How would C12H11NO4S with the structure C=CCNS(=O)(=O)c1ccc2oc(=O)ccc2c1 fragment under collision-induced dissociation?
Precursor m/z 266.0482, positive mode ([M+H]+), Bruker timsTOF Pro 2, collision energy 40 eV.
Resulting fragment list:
89.0401 11
102.0463 13 C8H6+
117.0336 10 C8H5O+
118.0412 13 C8H6O+
119.0500 14 C8H7O+
145.0282 10 C9H5O2+
146.0362 100 C9H6O2+
147.0436 12 C9H7O2+
